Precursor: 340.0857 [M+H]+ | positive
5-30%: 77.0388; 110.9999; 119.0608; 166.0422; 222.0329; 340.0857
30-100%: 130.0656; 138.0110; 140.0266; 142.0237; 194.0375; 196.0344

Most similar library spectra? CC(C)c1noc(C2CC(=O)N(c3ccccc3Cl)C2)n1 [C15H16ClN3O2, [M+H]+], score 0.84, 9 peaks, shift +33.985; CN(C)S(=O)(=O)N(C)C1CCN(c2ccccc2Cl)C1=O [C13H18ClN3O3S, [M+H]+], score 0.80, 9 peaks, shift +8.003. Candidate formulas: C16H13N5O2S (-1.7 ppm), C18H14ClN3O2 (+2.9 ppm), C11H11ClFN9O (+7.4 ppm); 90 CHNOPSFCl formulas within 10 ppm. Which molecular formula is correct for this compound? C18H14ClN3O2. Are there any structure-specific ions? 77.0388 = phenyl. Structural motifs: lactam; benzene ring; aryl chloride. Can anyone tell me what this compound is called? 1-(2-chlorophenyl)-4-(3-phenyl-1,2,4-oxadiazol-5-yl)pyrrolidin-2-one. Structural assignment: O=C1CC(c2nc(-c3ccccc3)no2)CN1c1ccccc1Cl. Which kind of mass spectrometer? Bruker timsTOF Pro 2. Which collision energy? 20/40/60 eV combined. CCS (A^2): 179.7.
